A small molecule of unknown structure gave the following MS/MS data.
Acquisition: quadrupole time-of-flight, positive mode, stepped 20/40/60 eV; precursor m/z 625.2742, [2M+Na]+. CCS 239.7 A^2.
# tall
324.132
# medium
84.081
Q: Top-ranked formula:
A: C16H19N3O3
Q: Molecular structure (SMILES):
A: O=C(C(O)Cc1ccccc1)N1CCCCC1c1ncon1
